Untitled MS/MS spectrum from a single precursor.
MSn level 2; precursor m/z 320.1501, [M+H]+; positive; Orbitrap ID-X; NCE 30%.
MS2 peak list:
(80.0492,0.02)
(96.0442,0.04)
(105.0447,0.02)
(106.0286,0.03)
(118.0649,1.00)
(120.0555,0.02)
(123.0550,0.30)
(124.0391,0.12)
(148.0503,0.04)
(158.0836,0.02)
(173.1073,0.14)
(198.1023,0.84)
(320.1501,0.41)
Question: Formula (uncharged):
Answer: C18H17N5O
Question: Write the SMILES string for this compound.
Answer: Cc1nn(-c2ccccc2)c(C)c1C=NNC(=O)c1ccccn1
